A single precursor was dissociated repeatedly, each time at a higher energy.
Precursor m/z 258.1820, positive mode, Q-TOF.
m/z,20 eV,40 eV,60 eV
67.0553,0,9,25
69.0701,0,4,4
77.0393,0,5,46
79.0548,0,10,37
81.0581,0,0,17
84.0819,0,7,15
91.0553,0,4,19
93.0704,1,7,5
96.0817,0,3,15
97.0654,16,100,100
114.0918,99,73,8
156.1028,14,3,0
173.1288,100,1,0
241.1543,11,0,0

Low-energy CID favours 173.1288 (C8H17N2O2+), whereas high-energy CID favours 97.0654 (C6H9O+).
{"adduct": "[M+H]+", "fragments": "241.1543 C12H21N2O3+, 173.1288 C8H17N2O2+, 156.1028 C8H14NO2+, 114.0918 C6H12NO+, 97.0654 C6H9O+, 96.0817 C6H10N+, 91.0553 C7H7+, 84.0819 C5H10N+", "formula": "C12H23N3O3", "smiles": "NC(=O)CC(NC(=O)NC(C)C)C1CCOCC1"}
